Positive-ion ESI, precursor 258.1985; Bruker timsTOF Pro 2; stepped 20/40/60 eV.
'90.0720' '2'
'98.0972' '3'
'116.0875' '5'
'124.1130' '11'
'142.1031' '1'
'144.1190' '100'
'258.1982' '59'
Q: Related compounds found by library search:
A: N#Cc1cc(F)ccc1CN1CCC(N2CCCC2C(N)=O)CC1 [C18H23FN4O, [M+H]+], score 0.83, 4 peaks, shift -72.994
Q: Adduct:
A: [M+H]+
Q: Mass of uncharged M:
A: 257.1903
Q: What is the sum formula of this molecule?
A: C13H24FN3O
Q: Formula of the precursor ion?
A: C13H25FN3O+
Q: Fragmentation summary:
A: 144.1190 C8H15FN+; 124.1130 C8H14N+; 116.0875 C6H11FN+
Q: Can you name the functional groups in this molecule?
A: amide; tertiary amine; piperidine; pyrrolidine
Q: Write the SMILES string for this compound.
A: FCCCN1CCC(N2CCCC2C(N)=O)CC1
